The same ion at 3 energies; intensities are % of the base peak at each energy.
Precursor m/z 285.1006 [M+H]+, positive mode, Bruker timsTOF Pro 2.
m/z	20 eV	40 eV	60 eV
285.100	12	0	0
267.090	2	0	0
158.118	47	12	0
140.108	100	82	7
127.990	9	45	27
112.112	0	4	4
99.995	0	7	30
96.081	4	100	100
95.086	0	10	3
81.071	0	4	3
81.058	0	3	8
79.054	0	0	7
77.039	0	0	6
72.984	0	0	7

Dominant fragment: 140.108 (C8H14NO+) at low energy, 96.081 (C6H10N+) at high energy.
Chemical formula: C13H17ClN2O3. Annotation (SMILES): c1(Cl)c[nH]c(C(=O)N2CCCC(CCC(=O)O)C2)c1.
